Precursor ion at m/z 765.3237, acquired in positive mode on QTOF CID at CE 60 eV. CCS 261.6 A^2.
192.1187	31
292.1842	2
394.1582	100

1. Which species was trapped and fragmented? [2M+Na]+
2. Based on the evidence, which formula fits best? C17H26FN3O3S
3. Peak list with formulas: 192.1187 C12H15FN+
4. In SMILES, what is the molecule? c1cc(F)cc(C)c1N1CCCC(NC(=O)N(C)CCS(C)(=O)=O)C1
